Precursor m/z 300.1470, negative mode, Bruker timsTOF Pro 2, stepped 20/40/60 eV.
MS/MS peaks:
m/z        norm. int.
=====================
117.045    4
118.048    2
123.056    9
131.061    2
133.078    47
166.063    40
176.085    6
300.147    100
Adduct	[M-H]-
Precursor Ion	C15H18N5O2-
Fragments	166.063 C7H8N3O2-; 133.078 C8H9N2-; 123.056 C6H7N2O-
Formula	C15H19N5O2
Groups	amide; piperidine; imidazole
Smiles	c1c[nH]c(C2CCCCN2C(=O)c2cc(C(N)=O)cn2C)n1
